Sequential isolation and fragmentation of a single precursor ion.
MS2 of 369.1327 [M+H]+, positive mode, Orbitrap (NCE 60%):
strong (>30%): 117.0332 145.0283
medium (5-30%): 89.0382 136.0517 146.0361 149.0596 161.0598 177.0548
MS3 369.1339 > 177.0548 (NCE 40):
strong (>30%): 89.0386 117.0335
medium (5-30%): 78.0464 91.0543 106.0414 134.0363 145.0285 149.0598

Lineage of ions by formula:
C21H21O6+ -(C11H12O3)-> C10H9O3+
formula	C21H20O6
np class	Shikimates and Phenylpropanoids > Diarylheptanoids
smiles	COc1cc(C=CC(=O)CC(=O)C=Cc2ccc(O)c(OC)c2)ccc1O
name	curcumin
